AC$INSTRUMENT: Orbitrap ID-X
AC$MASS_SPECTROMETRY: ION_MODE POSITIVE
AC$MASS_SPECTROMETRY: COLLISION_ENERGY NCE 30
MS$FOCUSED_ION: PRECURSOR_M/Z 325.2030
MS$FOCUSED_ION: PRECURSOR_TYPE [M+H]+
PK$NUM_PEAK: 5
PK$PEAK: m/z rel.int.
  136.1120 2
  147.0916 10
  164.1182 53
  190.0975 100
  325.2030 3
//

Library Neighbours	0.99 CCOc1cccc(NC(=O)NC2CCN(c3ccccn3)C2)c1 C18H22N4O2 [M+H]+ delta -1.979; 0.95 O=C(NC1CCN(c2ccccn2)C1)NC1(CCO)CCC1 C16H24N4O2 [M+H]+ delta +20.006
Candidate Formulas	C19H24N4O (+2.2 ppm), C9H22F2N10O (+3.4 ppm), C11H28N6O3S (+4.2 ppm); 13 CHNOPSFCl formulas within 5 ppm
Formula	C19H24N4O
Fragments	190.0975 C10H12N3O+, 164.1182 C9H14N3+, 147.0916 C9H11N2+
Groups	urea, benzene ring, pyridine, pyrrolidine
Smiles	c1ccccc1CCCNC(=O)NC1CCN(c2ccccn2)C1
